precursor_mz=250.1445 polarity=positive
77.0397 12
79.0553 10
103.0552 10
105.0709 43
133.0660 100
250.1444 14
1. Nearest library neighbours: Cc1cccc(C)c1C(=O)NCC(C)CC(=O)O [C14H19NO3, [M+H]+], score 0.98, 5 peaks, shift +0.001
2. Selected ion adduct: [M+H]+
3. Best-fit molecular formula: C14H19NO3
4. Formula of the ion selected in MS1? C14H20NO3+
5. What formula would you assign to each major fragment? 133.0660 C9H9O+, 105.0709 C8H9+, 103.0552 C8H7+, 77.0397 C6H5+
6. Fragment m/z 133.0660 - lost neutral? C5H11NO2
7. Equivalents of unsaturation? 6
8. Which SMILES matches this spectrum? Cc1cc(C)cc(C(=O)NCC2COCC2O)c1
9. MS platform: Bruker timsTOF Pro 2
10. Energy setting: 20/40/60 eV combined
11. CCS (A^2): 160.1
